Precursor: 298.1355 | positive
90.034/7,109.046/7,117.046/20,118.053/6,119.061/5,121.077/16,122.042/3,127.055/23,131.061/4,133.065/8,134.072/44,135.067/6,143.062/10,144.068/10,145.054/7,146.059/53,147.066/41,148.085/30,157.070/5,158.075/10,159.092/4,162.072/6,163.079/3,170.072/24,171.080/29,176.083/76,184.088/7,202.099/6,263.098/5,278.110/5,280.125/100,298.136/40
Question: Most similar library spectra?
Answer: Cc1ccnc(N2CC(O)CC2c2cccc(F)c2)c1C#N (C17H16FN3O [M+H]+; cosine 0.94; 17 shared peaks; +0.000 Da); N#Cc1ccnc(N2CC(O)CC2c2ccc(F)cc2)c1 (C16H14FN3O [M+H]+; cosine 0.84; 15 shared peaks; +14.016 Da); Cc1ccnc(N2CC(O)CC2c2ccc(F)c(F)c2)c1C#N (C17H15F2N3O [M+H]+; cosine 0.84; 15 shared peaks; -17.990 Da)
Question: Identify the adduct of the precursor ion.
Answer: [M+H]+
Question: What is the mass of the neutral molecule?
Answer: 297.1277
Question: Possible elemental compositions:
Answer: C19H20ClN (-0.7 ppm), C17H16FN3O (+1.6 ppm), C9H23N5O2S2 (-3.7 ppm), C12H25ClNO3P (+7.3 ppm); 27 CHNOPSFCl formulas within 10 ppm
Question: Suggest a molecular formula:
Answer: C17H16FN3O
Question: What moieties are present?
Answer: alcohol, nitrile, benzene ring, pyridine, pyrrolidine, aryl fluoride
Question: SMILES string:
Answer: Cc1ccnc(N2CC(O)CC2c2ccc(F)cc2)c1C#N
Question: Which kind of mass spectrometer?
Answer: Bruker timsTOF Pro 2
Question: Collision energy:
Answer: stepped 20/40/60 eV
Question: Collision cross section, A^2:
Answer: 167.8
